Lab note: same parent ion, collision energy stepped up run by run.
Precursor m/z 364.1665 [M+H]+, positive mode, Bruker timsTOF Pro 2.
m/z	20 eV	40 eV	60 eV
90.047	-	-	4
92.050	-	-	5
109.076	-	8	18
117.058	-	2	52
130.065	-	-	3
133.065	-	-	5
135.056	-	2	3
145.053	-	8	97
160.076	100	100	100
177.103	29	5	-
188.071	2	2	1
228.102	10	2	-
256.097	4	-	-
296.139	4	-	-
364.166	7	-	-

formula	C21H21N3O3
smiles	COc1ccc2[nH]cc(CC(=O)Nc3cccc(NC(=O)C4CC4)c3)c2c1
